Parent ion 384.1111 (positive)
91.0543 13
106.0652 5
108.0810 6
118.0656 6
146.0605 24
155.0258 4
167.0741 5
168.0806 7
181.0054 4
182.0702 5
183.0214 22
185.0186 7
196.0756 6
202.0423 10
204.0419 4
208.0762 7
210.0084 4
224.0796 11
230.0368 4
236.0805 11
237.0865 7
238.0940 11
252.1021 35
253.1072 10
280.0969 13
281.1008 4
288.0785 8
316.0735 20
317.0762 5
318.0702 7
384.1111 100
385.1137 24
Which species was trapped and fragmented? [M+H]+
How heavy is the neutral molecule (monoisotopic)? 383.1037
Which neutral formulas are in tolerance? C17H21NO7S (-0.1 ppm), C20H18ClN3O3 (+0.4 ppm), C12H19ClF5N3O3 (+0.8 ppm), C16H14ClN9O (+7.4 ppm); 137 CHNOPSFCl formulas within 10 ppm
What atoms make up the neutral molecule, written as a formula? C20H18ClN3O3
Structure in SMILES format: Clc1cc(CC(=O)Nc2cccc(Cn3ccnc3)c2)cc2c1OCCO2
Exam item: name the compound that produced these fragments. 2-(8-chloro-2,3-dihydro-1,4-benzodioxin-6-yl)-N-{3-[(1H-imidazol-1-yl)methyl]phenyl}acetamide
MS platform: Bruker timsTOF Pro 2
Collision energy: 20/40/60 eV combined
Collision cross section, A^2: 198.8
